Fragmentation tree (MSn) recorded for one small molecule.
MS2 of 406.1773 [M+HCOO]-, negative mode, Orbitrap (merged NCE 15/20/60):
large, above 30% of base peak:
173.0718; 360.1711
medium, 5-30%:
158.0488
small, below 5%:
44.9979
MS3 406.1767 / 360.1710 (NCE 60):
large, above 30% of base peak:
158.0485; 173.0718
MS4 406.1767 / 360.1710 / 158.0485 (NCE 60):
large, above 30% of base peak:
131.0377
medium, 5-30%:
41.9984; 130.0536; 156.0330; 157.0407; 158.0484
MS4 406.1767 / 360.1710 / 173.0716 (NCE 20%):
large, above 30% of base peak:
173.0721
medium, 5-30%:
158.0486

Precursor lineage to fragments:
C23H24N3O4-, minus CH2O2 gives C22H22N3O2-, minus C13H16NO gives C9H6N2O-
C23H24N3O4-, minus CH2O2 gives C22H22N3O2-, minus C12H13NO gives C10H9N2O-
formula	C22H23N3O2
smiles	c12ccc(NC(=O)NC3(C)CCCc4ccccc43)cc1n(C)c(=O)cc2
